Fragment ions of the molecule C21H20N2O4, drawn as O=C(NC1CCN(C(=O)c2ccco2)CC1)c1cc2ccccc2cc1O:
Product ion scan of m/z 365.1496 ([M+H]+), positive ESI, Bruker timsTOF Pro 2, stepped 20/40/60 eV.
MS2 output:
mz,intensity,formula
95.013,10,C5H3O2+
115.055,39,C9H7+
143.049,5,C10H7O+
171.045,100,C11H7O2+
178.087,5,C10H12NO2+
195.113,8,C10H15N2O2+
365.150,10,C21H21N2O4+
